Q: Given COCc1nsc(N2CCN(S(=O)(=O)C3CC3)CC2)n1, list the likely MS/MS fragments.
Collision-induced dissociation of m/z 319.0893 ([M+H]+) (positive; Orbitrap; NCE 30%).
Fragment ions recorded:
# DOMINANT
182.062	305.074
# INTERMEDIATE
71.990	83.060	149.082	221.041	287.063	319.089
